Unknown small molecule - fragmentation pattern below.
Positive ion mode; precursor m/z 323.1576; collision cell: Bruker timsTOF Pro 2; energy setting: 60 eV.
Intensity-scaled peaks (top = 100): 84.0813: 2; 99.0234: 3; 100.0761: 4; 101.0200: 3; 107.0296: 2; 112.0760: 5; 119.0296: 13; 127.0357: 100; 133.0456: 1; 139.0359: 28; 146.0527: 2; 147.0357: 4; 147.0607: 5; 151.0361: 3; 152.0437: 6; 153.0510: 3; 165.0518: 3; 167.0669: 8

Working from [M+H]+: M = 323.1576 - 1.0073 = 322.1503 Da.
At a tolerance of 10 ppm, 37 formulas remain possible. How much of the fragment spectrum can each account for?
C17H20F2N2O2 +3.2 ppm, 100%
C16H22N2O5 -7.9 ppm, 82%
C10H17F3N8O +8.0 ppm, 87%
C12H18F4N6 -8.0 ppm, 82%
C22H20F2 -9.3 ppm, 92%
Assigning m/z 112.0760 as C6H10NO+ works for C17H20F2N2O2; the same peak has no subformula in C22H20F2.
Going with C17H20F2N2O2 here - most fragments fit it, +3.2 ppm off, RDBE 8.
Can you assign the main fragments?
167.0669 C10H9F2+, loss of C7H12N2O2
152.0437 C9H6F2+, loss of C8H15N2O2
139.0359 C8H5F2+, loss of C9H16N2O2
127.0357 C7H5F2+, loss of C10H16N2O2
119.0296 C8H4F+, loss of C9H17FN2O2
Candidate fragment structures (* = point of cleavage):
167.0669 *C1(c2ccc(F)cc2F)CCC1
With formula C17H20F2N2O2, the structure that explains the spectrum is O=C1NCCCC1CNC(=O)C1(c2ccc(F)cc2F)CCC1.
